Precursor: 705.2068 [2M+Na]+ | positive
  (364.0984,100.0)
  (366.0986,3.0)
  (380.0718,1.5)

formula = C19H19NO3S
fragments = 364.0984 C19H19NNaO3S+
instrument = Bruker timsTOF Pro 2
collision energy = 20 eV
ccs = 244.5
